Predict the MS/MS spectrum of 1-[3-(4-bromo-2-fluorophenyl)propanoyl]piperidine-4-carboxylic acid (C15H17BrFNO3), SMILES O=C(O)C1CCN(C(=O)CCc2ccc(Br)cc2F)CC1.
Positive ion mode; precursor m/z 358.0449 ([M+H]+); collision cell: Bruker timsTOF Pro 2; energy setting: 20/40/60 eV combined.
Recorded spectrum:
strong (>30%): 358.0454 [C15H18BrFNO3+] 130.0868 [C6H12NO2+] 186.9560 [C7H5BrF+] 112.0768 [C6H10NO+]
medium (5-30%): 200.9716 [C8H7BrF+] 122.0535 [C8H7F+] 84.0819 [C5H10N+] 108.0377 [C7H5F+]
weak (<5%): 94.0659 121.0449 [C8H6F+] 96.0382 [C6H5F+]
CCS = 172.8
